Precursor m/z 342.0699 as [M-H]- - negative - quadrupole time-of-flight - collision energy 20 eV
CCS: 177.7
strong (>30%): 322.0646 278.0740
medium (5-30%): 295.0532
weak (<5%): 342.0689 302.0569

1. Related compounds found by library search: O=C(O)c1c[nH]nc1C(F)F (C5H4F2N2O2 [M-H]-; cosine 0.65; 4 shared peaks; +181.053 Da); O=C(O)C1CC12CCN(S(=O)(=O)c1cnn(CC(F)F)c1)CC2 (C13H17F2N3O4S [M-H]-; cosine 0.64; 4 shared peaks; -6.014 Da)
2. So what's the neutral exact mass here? 343.0768
3. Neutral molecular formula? C17H11F2N3O3
4. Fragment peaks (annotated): 322.0646 C17H9FN3O3-, 302.0569 C17H8N3O3-, 278.0740 C16H9FN3O-
5. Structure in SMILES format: O=C(O)c1ccc(F)c(NC(=O)c2ccc(-n3cccn3)c(F)c2)c1
